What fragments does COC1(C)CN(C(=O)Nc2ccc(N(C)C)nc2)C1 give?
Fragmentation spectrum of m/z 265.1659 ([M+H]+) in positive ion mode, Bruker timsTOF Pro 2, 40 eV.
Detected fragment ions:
**+++ [over 30%]** 121.040 [C6H5N2O+]; 149.059; 164.082 [C8H10N3O+]
**++ [5 to 30%]** 120.032 [C6H4N2O+]; 162.067 [C8H8N3O+]
**+ [up to 5%]** 148.051 [C7H6N3O+]
